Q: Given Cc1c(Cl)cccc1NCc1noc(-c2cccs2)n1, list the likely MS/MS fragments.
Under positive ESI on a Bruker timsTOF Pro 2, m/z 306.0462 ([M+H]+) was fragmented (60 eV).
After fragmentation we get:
{"ms2": [[82.996, 12.1], [89.039, 22.3], [91.055, 23.7], [99.001, 10.4], [106.066, 3.6], [110.991, 100.0], [116.050, 16.4], [117.056, 10.4], [118.053, 3.8], [118.065, 9.7], [119.072, 8.4], [125.016, 51.5], [131.061, 5.7], [132.069, 4.7], [133.077, 44.0], [143.061, 37.7], [145.064, 3.2], [154.042, 27.0], [158.072, 4.5], [160.088, 37.3]]}
